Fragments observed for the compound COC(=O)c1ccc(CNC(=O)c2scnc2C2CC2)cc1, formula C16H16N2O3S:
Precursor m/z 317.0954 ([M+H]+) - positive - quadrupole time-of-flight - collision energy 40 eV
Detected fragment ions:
MAJOR, above 30% of base peak: 121.065; 149.060 | MODERATE, 5-30%: 91.055; 98.006 | MINOR, below 5%: 77.039; 97.011; 118.042; 124.022; 126.038; 152.017
